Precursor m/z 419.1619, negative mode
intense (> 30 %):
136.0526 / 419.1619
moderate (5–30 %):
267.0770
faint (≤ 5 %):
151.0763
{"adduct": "[M-H]-", "candidate_formulas": "C24H24N2O5 (+1.6 ppm), C25H20N6O (-1.6 ppm), C22H21FN6O2 (-4.3 ppm); 81 CHNOPSFCl formulas within 5 ppm", "formula": "C24H24N2O5", "fragments": "267.0770 C15H11N2O3-; 151.0763 C9H11O2-; 136.0526 C8H8O2-", "rdbe": "14", "smiles": "COc1ccc(CC(=O)Nc2ccc3c(c2)CN(C(=O)c2ccco2)CC3)cc1OC", "instrument": "Orbitrap ID-X", "collision_energy": "20% (normalized)"}
